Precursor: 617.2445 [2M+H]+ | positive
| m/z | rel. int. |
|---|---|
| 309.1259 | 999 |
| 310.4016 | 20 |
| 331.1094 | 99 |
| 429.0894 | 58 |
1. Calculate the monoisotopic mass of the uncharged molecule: 308.1195
2. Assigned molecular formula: C15H20N2O3S
3. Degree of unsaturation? 7
4. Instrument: Bruker timsTOF Pro 2
5. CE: 20 eV
6. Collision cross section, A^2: 234.8
